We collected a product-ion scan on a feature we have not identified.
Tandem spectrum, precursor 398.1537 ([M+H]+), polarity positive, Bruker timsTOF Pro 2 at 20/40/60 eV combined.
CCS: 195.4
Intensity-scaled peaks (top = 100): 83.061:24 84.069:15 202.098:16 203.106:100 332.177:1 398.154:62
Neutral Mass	397.1460
Precursor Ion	C21H24N3O3S+
Fragments	202.098 C11H12N3O+, 84.069 C4H8N2+, 83.061 C4H7N2+
Formula	C21H23N3O3S
Rdbe	12
Groups	aniline nitrogen; sulfonamide; benzene ring; pyrazole
Smiles	Cc1c(NS(=O)(=O)c2ccc3c(c2)CCCC3)c(=O)n(-c2ccccc2)n1C
